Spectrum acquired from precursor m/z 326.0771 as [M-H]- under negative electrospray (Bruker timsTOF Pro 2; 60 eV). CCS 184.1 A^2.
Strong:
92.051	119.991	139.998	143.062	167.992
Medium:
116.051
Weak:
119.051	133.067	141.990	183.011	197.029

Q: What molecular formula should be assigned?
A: C17H14FN3OS
Q: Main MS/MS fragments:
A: 167.992 C7H3FNOS-, 119.991 C6H2NS-, 92.051 C6H6N-
Q: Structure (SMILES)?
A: CSc1ccc(NC(=O)c2ccn(-c3ccccc3)n2)cc1F
